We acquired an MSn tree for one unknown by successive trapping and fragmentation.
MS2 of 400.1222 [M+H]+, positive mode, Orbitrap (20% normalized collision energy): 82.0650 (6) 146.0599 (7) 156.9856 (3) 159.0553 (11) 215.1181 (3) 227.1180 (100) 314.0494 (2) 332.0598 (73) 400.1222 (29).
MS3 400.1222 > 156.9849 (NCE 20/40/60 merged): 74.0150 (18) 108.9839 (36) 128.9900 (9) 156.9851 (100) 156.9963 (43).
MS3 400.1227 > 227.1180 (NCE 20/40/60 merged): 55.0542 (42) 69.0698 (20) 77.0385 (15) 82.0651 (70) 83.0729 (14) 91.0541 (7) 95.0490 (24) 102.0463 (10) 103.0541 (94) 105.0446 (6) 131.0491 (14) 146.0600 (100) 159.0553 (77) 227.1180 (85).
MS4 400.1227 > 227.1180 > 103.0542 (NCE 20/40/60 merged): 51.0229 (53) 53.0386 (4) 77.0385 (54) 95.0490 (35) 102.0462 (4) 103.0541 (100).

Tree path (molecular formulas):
C21H20ClFN3O2+ -(C14H17N3O)-> C7H3ClFO+
C21H20ClFN3O2+ -(C7H5ClFNO)-> C14H15N2O+
Formula	C21H19ClFN3O2
Smiles	O=C(NCc1nn(C2CCCC2)c(=O)c2ccccc12)c1c(F)cccc1Cl
